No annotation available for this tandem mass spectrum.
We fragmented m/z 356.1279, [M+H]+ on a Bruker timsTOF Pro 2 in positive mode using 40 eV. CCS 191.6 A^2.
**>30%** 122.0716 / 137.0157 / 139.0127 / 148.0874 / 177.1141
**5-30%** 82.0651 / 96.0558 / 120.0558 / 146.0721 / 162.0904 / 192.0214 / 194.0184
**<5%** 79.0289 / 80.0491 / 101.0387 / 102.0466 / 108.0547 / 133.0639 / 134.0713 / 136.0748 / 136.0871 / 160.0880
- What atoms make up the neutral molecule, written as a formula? C18H18ClN5O
- What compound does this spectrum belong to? 2-(4-{[5-(4-chlorophenyl)-1,3-oxazol-2-yl]methyl}piperazin-1-yl)pyrimidine
- SMILES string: n1cccnc1N1CCN(Cc2ncc(-c3ccc(Cl)cc3)o2)CC1
